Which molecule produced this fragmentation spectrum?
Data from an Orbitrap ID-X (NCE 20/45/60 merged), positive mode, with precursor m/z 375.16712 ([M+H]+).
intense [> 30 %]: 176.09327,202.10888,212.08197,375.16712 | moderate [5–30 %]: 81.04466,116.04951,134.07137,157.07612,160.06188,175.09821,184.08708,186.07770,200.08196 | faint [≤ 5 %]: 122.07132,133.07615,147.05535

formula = C19H18N8O
smiles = Cc1nc2ncnn2c(N2CC(n3nc(-c4ccncc4)ccc3=O)C2)c1C
